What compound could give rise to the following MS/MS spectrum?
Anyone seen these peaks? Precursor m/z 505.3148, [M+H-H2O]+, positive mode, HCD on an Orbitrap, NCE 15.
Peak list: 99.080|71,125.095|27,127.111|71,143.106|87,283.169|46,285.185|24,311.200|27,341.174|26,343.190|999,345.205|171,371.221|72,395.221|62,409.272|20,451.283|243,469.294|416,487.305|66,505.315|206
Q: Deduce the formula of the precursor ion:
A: C29H45O7+
Q: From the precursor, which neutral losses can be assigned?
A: H4O2 (two waters) to 469.294
Q: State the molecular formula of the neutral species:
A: C29H46O8
Q: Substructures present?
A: ester; ketone; alcohol; steroid-type tetracycle
Q: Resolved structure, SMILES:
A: CC(=O)OC1CC2(C)C(CC1O)C(=O)C=C1C2CCC2(C)C(C(C)(O)C(O)CCC(C)(C)O)CCC12O
Q: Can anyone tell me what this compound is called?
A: 2-O-Acetyl-20-hydroxyecdysone
Q: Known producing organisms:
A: Rhaponticum carthamoides
